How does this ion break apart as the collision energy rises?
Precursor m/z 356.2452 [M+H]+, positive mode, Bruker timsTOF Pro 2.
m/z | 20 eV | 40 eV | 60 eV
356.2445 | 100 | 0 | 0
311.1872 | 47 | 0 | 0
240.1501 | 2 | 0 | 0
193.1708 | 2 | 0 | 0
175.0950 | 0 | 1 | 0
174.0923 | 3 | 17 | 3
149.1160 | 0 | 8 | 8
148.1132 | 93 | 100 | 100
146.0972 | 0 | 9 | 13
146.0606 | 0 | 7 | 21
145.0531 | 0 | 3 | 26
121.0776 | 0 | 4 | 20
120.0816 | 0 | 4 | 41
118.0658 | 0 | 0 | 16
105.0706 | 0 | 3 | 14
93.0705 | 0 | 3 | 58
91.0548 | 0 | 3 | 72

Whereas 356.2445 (C20H30N5O+) is the most intense fragment under gentle conditions, 148.1132 (C10H14N+) prevails under harsh ones.
Fragments: 311.1872 C18H23N4O+, 174.0923 C11H12NO+, 148.1132 C10H14N+, 146.0972 C10H12N+, 121.0776 C7H9N2+, 120.0816 C8H10N+, 118.0658 C8H8N+, 105.0706 C8H9+
Formula: C20H29N5O
Smiles: CCN(Cc1ccc(CN(C)C)cc1)C(=O)NC1CCc2[nH]ncc2C1
